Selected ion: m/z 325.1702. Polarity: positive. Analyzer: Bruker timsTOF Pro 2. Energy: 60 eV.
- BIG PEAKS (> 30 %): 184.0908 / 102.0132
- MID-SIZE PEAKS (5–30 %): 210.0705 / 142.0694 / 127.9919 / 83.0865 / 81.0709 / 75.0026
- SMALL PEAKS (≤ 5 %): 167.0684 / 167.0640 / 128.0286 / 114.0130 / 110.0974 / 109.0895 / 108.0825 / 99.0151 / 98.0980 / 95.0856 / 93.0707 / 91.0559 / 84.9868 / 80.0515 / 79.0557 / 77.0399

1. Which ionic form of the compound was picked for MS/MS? [M+H]+
2. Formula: C15H24N4O2S
3. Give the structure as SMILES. O=C(Nc1nnc(C2CCCCC2)s1)NC1CCC(O)CC1
